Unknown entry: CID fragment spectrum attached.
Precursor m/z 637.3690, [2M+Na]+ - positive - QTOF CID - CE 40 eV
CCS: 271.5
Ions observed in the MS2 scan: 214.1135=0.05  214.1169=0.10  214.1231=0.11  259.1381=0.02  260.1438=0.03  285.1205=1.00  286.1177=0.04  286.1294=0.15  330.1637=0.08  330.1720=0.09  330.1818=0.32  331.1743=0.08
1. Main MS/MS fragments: 285.1205 C14H18N2NaO3+
2. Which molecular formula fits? C16H25N3O3
3. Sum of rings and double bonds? 6
4. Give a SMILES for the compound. c1(C)ccc(NC(C)C(=O)NC(=O)NCC)c(OCCC)c1
5. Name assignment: 3-ethyl-1-{2-[(4-methyl-2-propoxyphenyl)amino]propanoyl}urea
